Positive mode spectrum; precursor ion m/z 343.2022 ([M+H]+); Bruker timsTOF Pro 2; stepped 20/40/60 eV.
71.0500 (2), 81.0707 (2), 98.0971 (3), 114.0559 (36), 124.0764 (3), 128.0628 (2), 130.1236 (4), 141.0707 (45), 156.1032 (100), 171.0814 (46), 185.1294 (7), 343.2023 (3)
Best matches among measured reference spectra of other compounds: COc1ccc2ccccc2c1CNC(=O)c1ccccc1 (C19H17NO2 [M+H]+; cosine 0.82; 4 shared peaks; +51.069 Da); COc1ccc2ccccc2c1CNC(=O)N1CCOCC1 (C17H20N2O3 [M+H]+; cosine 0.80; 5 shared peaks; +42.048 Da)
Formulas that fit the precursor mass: C20H26N2O3 (+1.7 ppm), C10H24F2N8O3 (+2.9 ppm), C12H30N4O5S (+3.6 ppm), C14H31ClN2O5 (+8.1 ppm), C18H25F3N2O (+8.8 ppm); 38 CHNOPSFCl formulas within 10 ppm
What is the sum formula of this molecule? C20H26N2O3
What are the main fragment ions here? 185.1294 C9H17N2O2+; 171.0814 C12H11O+; 156.1032 C8H14NO2+; 141.0707 C11H9+; 114.0559 C5H8NO2+
Calculate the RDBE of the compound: 9
Structure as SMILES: COc1ccc2ccccc2c1CNC(=O)N1CCC(OC)CC1C
Annotated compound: 4-methoxy-N-[(2-methoxynaphthalen-1-yl)methyl]-2-methylpiperidine-1-carboxamide
